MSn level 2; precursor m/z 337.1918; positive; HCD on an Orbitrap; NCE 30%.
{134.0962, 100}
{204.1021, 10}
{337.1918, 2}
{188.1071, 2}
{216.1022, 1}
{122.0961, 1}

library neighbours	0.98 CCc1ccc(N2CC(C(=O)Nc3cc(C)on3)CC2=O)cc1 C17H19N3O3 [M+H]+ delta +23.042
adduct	[M+H]+
neutral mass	336.1838
candidate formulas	C8H23F3N8O3 (0.0 ppm), C13H26ClFN6O (+1.4 ppm), C21H24N2O2 (+2.2 ppm), C19H29O3P (-2.7 ppm), C16H25ClN6 (+4.8 ppm); 17 CHNOPSFCl formulas within 5 ppm
formula	C21H24N2O2
fragments	204.1021 C12H14NO2+; 134.0962 C9H12N+
groups	amide; lactam; benzene ring
smiles	c1cc(N2CC(C(=O)Nc3ccc(C)cc3C)CC2=O)c(C)cc1C
